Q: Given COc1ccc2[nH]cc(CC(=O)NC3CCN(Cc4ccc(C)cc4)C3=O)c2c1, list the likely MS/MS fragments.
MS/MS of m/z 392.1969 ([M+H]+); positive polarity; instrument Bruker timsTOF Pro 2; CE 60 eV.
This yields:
160.076 [100]
145.053 [64]
105.070 [56]
117.058 [27]
79.055 [4]
77.039 [3]
103.055 [3]
90.047 [2]
